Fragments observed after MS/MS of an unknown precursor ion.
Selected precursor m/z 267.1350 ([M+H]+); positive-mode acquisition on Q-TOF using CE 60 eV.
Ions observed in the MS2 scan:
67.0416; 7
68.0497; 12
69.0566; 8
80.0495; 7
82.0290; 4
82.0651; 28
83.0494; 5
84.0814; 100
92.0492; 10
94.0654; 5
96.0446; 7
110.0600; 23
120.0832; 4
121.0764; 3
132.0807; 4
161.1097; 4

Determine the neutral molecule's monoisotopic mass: 266.1267. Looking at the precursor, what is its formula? C13H19N2O4+. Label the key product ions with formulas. 110.0600 C6H8NO+, 92.0492 C6H6N+, 84.0814 C5H10N+, 82.0651 C5H8N+, 68.0497 C4H6N+. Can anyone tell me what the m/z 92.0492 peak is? C6H6N+. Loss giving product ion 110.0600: C7H11NO3. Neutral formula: C13H18N2O4. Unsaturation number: 6. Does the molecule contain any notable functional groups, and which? carboxylic acid, amide, pyrrolidine. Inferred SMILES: Cc1noc(C)c1CC(=O)N1CCC(C)(C(=O)O)C1. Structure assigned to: 1-[2-(3,5-dimethyl-1,2-oxazol-4-yl)acetyl]-3-methylpyrrolidine-3-carboxylic acid.
